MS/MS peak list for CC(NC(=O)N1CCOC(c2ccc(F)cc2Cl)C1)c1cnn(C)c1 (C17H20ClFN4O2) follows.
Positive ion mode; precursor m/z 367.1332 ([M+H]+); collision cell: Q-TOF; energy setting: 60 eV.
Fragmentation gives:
> 30 %:
109.0765,83.0608
5–30 %:
70.0295,152.0825,82.0657,68.0498
≤ 5 %:
67.0422,143.0063,80.0500,148.0564,136.0558,81.0452,94.0529,93.0452,162.0726
CCS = 190.2
